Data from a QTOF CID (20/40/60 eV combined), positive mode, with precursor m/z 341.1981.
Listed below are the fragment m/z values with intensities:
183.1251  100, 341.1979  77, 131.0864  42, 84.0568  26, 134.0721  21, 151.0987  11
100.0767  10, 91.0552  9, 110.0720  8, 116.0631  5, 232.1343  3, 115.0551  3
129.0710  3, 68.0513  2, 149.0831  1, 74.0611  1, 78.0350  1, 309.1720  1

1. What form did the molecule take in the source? [M+H]+
2. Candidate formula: C19H24N4O2
3. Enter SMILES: COC1CC(c2nc(C)n[nH]2)N(C(=O)Cc2ccc3c(c2)CCC3)C1
